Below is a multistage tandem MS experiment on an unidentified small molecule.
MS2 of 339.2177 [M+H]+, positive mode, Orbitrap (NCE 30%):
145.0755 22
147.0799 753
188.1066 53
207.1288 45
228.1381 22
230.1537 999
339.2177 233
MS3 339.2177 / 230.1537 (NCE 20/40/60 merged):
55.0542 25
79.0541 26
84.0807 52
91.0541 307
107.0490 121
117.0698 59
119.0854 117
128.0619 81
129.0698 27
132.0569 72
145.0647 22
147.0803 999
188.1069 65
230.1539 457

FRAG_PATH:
C20H27N4O+, minus C5H7N3 gives C15H20NO+
{"formula": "C20H26N4O", "smiles": "CN(c1ccncn1)C1CCN(CCc2ccc3c(c2)CCO3)CC1"}
